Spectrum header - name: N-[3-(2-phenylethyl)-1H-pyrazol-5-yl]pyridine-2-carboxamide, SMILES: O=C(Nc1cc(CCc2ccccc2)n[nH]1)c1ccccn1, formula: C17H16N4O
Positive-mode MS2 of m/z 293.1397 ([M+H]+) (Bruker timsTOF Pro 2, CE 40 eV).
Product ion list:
mz	RA
275.1298	53
196.0881	2
184.0750	43
106.0290	9
80.0497	2
78.0339	100
